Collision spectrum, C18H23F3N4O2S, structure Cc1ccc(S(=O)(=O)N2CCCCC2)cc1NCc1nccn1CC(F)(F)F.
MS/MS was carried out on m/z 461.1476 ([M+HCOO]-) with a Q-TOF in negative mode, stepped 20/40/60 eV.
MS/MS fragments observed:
206.0727:3 207.0808:46 223.0756:17 271.0427:29 355.1246:88 375.1302:100[C18H20FN4O2S-]
CCS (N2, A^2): 195.2
